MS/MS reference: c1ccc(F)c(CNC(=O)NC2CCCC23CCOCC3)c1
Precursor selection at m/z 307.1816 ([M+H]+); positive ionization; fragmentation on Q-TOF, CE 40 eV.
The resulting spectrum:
SHORT [up to 5%]: 77.039, 79.055, 109.102, 126.072, 156.139, 169.077
MEDIUM [5 to 30%]: 93.071, 121.102, 139.113
TALL [over 30%]: 95.086, 109.046
Ion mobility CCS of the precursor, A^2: 167.0
